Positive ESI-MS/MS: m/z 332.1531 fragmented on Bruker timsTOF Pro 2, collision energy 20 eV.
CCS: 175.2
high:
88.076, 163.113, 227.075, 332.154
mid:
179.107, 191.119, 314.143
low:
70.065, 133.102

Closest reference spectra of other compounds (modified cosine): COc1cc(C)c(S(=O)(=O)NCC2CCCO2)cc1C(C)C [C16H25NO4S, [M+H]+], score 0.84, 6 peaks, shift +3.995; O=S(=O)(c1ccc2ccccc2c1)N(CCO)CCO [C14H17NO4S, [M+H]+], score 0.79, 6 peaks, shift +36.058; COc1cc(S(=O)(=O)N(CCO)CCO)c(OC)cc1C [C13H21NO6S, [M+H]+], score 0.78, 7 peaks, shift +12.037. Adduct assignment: [M+H]+. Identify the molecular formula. C15H25NO5S. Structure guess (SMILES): COc1cc(C)c(S(=O)(=O)N(CCO)CCO)cc1C(C)C.
